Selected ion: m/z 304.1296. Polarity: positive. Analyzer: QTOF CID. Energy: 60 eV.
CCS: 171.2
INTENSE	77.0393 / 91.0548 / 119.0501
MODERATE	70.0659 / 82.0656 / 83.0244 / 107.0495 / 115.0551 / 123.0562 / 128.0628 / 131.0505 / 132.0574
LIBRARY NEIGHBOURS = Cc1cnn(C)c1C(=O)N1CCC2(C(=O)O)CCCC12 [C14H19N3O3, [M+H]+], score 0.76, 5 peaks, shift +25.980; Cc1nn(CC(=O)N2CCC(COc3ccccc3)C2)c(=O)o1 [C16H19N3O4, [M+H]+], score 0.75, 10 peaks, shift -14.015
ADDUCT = [M+H]+
FORMULA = C15H17N3O4
FRAGMENTS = 119.0501 C8H7O+, 91.0548 C7H7+, 77.0393 C6H5+
SMILES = Cc1nn(CC(=O)N2CCC(Oc3ccccc3)C2)c(=O)o1
